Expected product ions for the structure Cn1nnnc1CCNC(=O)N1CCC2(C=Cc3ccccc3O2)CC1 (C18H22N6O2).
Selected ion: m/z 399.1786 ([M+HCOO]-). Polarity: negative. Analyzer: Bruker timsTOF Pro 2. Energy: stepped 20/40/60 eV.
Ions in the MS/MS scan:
353.173:100[C18H21N6O2-] 200.108:54[C13H14NO-] 171.081:8[C12H11O-] 97.052:7[C3H5N4-] 121.066:4[C8H9O-] 198.091:4[C13H12NO-] 94.066:3[C6H8N-]
CCS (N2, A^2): 199.9
